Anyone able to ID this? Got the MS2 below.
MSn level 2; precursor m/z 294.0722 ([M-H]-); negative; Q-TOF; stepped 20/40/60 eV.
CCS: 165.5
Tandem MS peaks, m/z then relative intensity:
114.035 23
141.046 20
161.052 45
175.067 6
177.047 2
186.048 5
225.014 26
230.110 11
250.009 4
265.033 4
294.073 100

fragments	265.033 C11H8FN3O2S-, 250.009 C10H5FN3O2S-, 225.014 C9H6FN2O2S-, 161.052 C9H6FN2-, 141.046 C9H5N2-
formula	C13H14FN3O2S
groups	sulfonamide, benzene ring, pyrazole, aryl fluoride
name	3-fluoro-N-(1-methylcyclopropyl)-4-(1H-pyrazol-1-yl)benzene-1-sulfonamide
smiles	CC1(NS(=O)(=O)c2ccc(-n3cccn3)c(F)c2)CC1
